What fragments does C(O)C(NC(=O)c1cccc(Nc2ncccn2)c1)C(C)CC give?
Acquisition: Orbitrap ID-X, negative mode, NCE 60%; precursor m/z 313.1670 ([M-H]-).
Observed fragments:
S (over 30%): [41.9980 [CNO-] 170.0714 [C10H8N3-]]
M (5 to 30%): [198.0665 [C11H8N3O-] 212.0817 [C12H10N3O-] 254.0799]
